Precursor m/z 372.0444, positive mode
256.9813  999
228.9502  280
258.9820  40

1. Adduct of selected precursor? [M+H]+
2. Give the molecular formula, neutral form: C15H18BrNO5
3. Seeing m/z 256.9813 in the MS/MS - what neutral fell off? C5H9NO2
4. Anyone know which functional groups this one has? carboxylic acid; amide; methoxy; benzene ring; pyrrolidine; aryl bromide
5. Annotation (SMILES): CCOc1c(Br)cc(C(=O)N2CCCC2C(=O)O)cc1OC
6. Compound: 1-(3-bromo-4-ethoxy-5-methoxybenzoyl)pyrrolidine-2-carboxylic acid
7. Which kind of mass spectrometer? Bruker timsTOF Pro 2
8. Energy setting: 20 eV
9. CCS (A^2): 178.6
